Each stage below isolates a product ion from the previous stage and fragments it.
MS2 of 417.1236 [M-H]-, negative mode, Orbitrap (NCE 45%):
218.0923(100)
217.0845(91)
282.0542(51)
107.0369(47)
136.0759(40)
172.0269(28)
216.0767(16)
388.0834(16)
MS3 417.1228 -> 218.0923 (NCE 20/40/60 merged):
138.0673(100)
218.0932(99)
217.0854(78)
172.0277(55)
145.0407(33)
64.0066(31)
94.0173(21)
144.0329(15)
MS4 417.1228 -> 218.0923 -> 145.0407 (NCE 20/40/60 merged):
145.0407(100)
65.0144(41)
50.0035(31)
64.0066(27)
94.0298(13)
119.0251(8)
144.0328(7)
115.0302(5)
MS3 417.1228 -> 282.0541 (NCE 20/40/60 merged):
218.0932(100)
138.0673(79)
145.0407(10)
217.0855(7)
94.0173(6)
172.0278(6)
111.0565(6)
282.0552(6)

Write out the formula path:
C19H21N4O5S- -(C8H9NO3S)-> C11H12N3O2- -(C3H7NO)-> C8H5N2O-
C19H21N4O5S- -(C8H9NO)-> C11H12N3O4S-
- So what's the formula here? C19H22N4O5S
- Any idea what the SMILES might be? CN(C)C(=O)c1cn[nH]c1-c1cc(S(=O)(=O)Nc2ccc(OCC)cc2)c(C)o1
- Library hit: 5-{4-[(4-ETHOXYPHENYL)SULFAMOYL]-5-METHYLFURAN-2-YL}-N,N-DIMETHYL-1H-PYRAZOLE-4-CARBOXAMIDE
